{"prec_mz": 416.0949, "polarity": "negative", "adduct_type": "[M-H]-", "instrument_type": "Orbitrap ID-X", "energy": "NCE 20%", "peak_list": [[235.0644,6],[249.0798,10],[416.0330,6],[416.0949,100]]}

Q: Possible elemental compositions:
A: C19H20ClN5O2S (-1.1 ppm), C17H14ClF2N9 (-1.7 ppm), C18H18F3NO7 (-3.3 ppm); 102 CHNOPSFCl formulas within 5 ppm
Q: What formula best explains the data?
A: C19H20ClN5O2S
Q: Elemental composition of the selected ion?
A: C19H19ClN5O2S-
Q: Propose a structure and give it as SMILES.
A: Cc1ccc(Cl)cc1NC(=O)Cn1cnc2nc(N3CCCCC3)sc2c1=O
